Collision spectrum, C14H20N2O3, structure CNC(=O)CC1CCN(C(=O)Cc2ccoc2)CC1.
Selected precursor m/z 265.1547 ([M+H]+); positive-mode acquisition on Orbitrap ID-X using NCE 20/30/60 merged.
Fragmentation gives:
HIGH (> 30 %) at m/z 126.0912 [C7H12NO+]	157.1335 [C8H17N2O+]	82.0648 [C5H8N+]	265.1547 [C14H21N2O3+]	81.0332 [C5H5O+].
MID (5–30 %) at m/z 58.0285 [C2H4NO+]	109.0283 [C6H5O2+]	55.0540 [C4H7+]	83.0488 [C5H7O+]	140.1069 [C8H14NO+]	53.0384 [C4H5+].
LOW (≤ 5 %) at m/z 183.1129 [C9H15N2O2+]	83.0853 [C6H11+]	139.1230 [C8H15N2+]	121.0647 [C8H9O+].
